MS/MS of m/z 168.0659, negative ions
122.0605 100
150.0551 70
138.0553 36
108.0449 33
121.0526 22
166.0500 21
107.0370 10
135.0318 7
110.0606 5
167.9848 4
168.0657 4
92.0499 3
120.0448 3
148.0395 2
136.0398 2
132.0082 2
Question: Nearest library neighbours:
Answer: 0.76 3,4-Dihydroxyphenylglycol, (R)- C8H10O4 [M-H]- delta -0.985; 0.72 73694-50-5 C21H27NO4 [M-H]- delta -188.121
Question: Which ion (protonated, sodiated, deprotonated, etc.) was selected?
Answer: [M-H]-
Question: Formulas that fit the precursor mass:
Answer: C6H13F2NS (-3.0 ppm), C8H11NO3 (-4.2 ppm)
Question: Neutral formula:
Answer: C8H11NO3
Question: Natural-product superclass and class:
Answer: Alkaloids / Nicotinic acid alkaloids / Pyridine alkaloids
Question: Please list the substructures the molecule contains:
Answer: alcohol, pyridine
Question: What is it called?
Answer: pyridoxine
Question: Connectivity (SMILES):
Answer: C(O)c1cnc(C)c(O)c1CO
Question: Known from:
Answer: Homo sapiens, Escherichia coli
Question: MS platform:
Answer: Orbitrap ID-X
Question: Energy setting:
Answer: 30% (normalized)
